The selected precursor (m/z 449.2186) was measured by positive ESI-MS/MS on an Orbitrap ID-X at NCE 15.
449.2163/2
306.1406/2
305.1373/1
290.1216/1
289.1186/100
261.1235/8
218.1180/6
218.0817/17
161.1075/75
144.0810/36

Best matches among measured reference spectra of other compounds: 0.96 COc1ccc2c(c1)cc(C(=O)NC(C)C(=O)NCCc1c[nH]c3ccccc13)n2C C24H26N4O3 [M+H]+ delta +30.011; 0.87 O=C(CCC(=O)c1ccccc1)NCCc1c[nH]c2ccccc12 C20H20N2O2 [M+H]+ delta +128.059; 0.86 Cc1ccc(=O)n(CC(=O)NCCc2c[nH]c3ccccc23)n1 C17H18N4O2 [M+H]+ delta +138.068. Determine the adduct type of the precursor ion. [M+H]+. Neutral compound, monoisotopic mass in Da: 448.2111. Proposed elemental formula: C25H28N4O4. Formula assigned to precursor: C25H29N4O4+. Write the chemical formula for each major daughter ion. 289.1186 C15H17N2O4+, 161.1075 C10H13N2+, 144.0810 C10H10N+. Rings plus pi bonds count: 14. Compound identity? N-((2S)-1-((2-(1H-indol-3-yl)ethyl)amino)-1-oxopropan-2-yl)-4,7-dimethoxy-1-methyl-1H-indole-2-carboxamide. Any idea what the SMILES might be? COc1ccc(OC)c2c1cc(C(=O)NC(C)C(=O)NCCc1c[nH]c3ccccc13)n2C.
